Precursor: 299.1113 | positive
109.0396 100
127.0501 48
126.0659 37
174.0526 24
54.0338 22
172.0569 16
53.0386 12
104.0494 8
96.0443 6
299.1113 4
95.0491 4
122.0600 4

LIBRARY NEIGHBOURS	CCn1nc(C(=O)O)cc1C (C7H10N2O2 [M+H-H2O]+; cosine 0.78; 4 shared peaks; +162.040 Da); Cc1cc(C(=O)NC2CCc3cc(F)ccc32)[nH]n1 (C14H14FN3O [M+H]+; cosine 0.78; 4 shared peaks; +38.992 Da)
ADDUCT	[M+H]+
FORMULA	C13H13F3N4O
FRAGMENTS	174.0526 C8H7F3N+; 126.0659 C5H8N3O+; 109.0396 C5H5N2O+
SMILES	C(=O)(NC(C)c1ccc(C(F)(F)F)nc1)c1cc(C)[nH]n1
INSTRUMENT	Orbitrap ID-X, MSn scans merged into one pseudo-MS2
COLLISION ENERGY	NCE 20/30/40/60 merged
